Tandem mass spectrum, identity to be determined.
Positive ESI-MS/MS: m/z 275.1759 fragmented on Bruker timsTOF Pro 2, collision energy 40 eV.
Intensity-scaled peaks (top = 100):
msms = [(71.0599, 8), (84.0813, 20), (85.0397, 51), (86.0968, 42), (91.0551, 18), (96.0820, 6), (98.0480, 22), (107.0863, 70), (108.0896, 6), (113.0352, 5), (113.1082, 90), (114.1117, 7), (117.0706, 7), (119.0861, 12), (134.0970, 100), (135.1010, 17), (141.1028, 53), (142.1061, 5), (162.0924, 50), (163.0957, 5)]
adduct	[M+H]+
neutral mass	274.1681
precursor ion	C16H23N2O2+
fragments	162.0924 C10H12NO+; 141.1028 C7H13N2O+; 134.0970 C9H12N+; 113.1082 C6H13N2+; 107.0863 C8H11+; 98.0480 C4H6N2O+; 86.0968 C5H12N+; 85.0397 C3H5N2O+
diagnostic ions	91.0551 = benzyl/tropylium; 86.0968 = leucine/isoleucine immonium
formula	C16H22N2O2
rdbe	7
groups	lactam; benzene ring; piperazine
smiles	Cc1ccc(C2NC(=O)C(CC(C)C)NC2=O)cc1C
